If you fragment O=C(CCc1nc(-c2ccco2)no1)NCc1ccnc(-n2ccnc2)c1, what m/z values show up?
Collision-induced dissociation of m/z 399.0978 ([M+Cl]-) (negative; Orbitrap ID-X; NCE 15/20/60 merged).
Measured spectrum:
41.9983:25[CNO-] 144.0572:30[C8H6N3-] 331.0940:75 363.1205:100[C18H15N6O3-] 399.0959:41
